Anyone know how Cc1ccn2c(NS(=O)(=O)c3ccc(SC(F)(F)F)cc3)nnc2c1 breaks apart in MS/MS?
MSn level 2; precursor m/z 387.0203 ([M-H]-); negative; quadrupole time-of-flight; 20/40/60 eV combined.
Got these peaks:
{"mz": [387.021,323.059,240.962,192.994,176.999,123.999,108.004,100.968],
 "ab": [100.0,2.0,40.7,29.0,43.3,11.4,2.8,46.0],
 "annotation": ["C14H10F3N4O2S2-","","C7H4F3O2S2-","","C7H4F3S-","","","CF3S-"]}
